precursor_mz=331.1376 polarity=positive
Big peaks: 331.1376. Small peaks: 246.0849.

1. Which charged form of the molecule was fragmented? [M+H]+
2. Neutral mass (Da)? 330.1304
3. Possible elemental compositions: C14H17F3N4O2 (-0.1 ppm), C12H14N10O2 (+0.6 ppm), C16H21ClF2N2O (-2.2 ppm), C17H19FN4S (-3.4 ppm), C10H24FN4O3PS (+3.8 ppm); 30 CHNOPSFCl formulas within 5 ppm
4. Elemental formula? C14H17F3N4O2
5. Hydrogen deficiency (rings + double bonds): 7
6. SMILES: Cc1nc(N2CCOC(C(=O)NC3CC3)C2)cc(C(F)(F)F)n1
7. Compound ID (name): N-cyclopropyl-4-[2-methyl-6-(trifluoromethyl)pyrimidin-4-yl]morpholine-2-carboxamide
8. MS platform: Orbitrap ID-X
9. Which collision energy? NCE 20
